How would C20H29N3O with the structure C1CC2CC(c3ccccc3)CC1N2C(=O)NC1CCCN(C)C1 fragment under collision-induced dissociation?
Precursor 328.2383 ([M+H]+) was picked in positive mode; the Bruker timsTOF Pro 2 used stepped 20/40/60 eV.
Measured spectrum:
strong (>30%): 328.239 [C20H30N3O+] 188.144 [C13H18N+] 141.103 [C7H13N2O+] 98.097 [C6H12N+]
medium (5-30%): 171.118 [C13H15+] 129.071 [C10H9+] 91.055 [C7H7+]
weak (<5%): 186.129 [C13H16N+] 143.086 [C11H11+] 128.063 [C10H8+] 117.071 [C9H9+] 70.066 [C4H8N+]
